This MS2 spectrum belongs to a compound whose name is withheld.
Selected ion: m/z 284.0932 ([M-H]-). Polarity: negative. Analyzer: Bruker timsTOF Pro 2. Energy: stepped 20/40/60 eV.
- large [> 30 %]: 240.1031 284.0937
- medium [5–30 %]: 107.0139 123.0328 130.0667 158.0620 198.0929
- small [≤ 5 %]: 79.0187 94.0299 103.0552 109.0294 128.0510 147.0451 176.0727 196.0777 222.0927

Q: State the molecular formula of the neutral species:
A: C16H15NO4
Q: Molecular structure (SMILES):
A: C1CN(C(=O)Cc2ccoc2)Cc2c1cccc2C(=O)O
